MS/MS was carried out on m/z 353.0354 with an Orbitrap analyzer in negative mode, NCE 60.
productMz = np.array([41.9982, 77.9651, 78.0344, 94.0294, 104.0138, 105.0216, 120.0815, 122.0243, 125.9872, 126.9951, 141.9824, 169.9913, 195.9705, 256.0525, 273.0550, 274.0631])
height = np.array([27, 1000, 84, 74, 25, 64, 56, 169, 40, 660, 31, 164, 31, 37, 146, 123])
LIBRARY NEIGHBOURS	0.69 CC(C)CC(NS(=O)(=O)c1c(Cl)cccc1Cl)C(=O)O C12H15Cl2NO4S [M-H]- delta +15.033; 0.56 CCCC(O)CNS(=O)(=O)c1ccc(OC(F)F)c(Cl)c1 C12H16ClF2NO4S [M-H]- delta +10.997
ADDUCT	[M-H]-
CANDIDATE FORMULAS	C13H17ClFO6P (-2.4 ppm), C18H12Cl2N4 (-3.5 ppm), C15H15ClN2O4S (-4.0 ppm), C18H17Cl2FS (+4.2 ppm), C12H18O8S2 (-4.6 ppm); 77 CHNOPSFCl formulas within 5 ppm
FORMULA	C15H15ClN2O4S
GROUPS	amide, phenol, sulfonamide, benzene ring, aryl chloride
SMILES	Cc1cccc(C)c1NC(=O)c1cc(S(N)(=O)=O)c(Cl)cc1O
NAME	Xipamide
